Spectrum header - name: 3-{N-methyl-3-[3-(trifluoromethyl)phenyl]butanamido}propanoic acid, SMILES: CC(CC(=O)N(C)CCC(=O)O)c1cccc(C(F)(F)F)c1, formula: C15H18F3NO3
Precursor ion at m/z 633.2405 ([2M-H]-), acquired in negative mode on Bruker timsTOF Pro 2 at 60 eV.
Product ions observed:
strong (>30%): 102.0562 244.0954
medium (5-30%): 213.0531 316.1167
weak (<5%): 98.0611
Ion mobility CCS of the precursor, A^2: 244.0
